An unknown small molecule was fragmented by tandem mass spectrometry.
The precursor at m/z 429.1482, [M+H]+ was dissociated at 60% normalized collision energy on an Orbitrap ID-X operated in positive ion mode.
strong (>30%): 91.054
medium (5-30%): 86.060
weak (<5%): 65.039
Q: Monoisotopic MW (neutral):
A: 428.1406
Q: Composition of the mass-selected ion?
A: C22H25N2O5S+
Q: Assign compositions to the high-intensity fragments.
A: 91.054 C7H7+, 86.060 C4H8NO+
Q: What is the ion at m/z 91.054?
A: C7H7+
Q: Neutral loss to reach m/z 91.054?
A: C15H18N2O5S
Q: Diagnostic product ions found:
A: 91.054 = benzyl/tropylium
Q: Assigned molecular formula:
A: C22H24N2O5S
Q: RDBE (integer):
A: 12
Q: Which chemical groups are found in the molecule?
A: amide, sulfonamide, benzene ring, morpholine
Q: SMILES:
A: CCN1C(C(=O)N2CCOCC2)=C(OCc2ccccc2)c2ccccc2S1(=O)=O
